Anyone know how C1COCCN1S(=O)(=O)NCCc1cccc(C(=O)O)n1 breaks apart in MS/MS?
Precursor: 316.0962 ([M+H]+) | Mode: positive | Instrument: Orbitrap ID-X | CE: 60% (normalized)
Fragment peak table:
**> 30 %** 79.054, 88.075, 92.049, 108.044, 119.060, 126.055, 135.055
**5–30 %** 63.023, 65.038, 80.049, 90.034, 104.049, 107.060, 110.060, 122.060, 137.071
